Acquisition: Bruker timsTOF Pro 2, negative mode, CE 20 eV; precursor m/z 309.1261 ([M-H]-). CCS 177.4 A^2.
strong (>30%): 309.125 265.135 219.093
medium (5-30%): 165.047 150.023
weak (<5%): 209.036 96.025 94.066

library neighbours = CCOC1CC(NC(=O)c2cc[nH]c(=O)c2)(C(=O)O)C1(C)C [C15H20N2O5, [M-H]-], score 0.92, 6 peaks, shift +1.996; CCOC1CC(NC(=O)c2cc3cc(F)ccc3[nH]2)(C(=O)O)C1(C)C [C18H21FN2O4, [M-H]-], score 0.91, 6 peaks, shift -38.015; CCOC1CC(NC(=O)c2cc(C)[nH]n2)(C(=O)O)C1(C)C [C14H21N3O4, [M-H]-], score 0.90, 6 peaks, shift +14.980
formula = C15H19FN2O4
precursor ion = C15H18FN2O4-
smiles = CCOC1CC(NC(=O)c2ccc(F)cn2)(C(=O)O)C1(C)C
